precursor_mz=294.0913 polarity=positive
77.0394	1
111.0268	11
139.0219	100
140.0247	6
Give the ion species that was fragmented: [M+H]+
Mass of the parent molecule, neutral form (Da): 293.0834
Neutral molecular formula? C13H15N3O3S
Present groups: amide; morpholine; thiophene
Putative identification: 4-(4,5-dimethylthiophene-3-carbonyl)-3-(1,2,4-oxadiazol-3-yl)morpholine
Write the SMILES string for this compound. Cc1scc(C(=O)N2CCOCC2c2ncon2)c1C
Instrument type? Bruker timsTOF Pro 2
Which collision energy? stepped 20/40/60 eV
Collision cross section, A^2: 233.5
